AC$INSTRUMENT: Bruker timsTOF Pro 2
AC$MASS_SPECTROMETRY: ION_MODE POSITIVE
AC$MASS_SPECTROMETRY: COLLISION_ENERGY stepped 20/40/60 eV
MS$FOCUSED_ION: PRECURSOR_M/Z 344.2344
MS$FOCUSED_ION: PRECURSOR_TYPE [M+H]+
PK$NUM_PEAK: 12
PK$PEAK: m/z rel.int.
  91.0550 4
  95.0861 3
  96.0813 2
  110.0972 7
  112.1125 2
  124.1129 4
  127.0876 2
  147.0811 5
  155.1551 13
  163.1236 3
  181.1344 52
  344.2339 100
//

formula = C20H29N3O2
smiles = CN1CCC2C(CCCN2C(=O)NCC2CCOc3ccccc32)C1
name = N-[(3,4-dihydro-2H-1-benzopyran-4-yl)methyl]-6-methyl-decahydro-1,6-naphthyridine-1-carboxamide
